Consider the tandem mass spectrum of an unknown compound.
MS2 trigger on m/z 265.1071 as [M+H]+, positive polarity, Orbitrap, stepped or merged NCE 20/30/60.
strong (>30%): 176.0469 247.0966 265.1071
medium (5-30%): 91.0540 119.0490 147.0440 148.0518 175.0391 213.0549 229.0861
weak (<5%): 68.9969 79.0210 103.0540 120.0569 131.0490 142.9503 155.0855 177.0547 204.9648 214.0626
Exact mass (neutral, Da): 264.0998
Ion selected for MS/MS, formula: C14H17O5+
Propose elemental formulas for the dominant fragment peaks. 247.0966 C14H15O4+; 229.0861 C14H13O3+; 176.0469 C10H8O3+; 175.0391 C10H7O3+; 148.0518 C9H8O2+
Annotation, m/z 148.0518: C9H8O2+
What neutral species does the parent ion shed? H2O (water) to 247.0966, H4O2 (two waters) to 229.0861
Any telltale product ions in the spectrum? 91.0540 = benzyl/tropylium
Give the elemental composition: C14H16O5
Anyone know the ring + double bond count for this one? 7
Assigned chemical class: Coumarins and derivatives
Predicted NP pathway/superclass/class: Shikimates and Phenylpropanoids; Coumarins
Structural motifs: phenol, alcohol, benzene ring
Any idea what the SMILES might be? C(C)(C)(O)C(O)Cc1cc2ccc(=O)oc2cc1O
What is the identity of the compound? (+)-Peusedanol
